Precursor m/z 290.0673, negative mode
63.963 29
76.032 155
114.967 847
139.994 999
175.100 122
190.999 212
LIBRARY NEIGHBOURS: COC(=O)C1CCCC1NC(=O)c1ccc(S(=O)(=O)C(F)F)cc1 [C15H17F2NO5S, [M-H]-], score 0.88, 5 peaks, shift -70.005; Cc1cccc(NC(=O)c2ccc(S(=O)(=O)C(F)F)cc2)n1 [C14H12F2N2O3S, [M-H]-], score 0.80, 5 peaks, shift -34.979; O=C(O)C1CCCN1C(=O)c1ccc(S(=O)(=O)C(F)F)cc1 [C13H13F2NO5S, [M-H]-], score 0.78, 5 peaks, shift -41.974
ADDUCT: [M-H]-
NEUTRAL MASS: 291.0741
FORMULA: C12H15F2NO3S
SMILES: C(=O)(NC(C)(C)C)c1ccc(S(=O)(=O)C(F)F)cc1
INSTRUMENT: Bruker timsTOF Pro 2
COLLISION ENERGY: 40 eV
CCS: 163.4
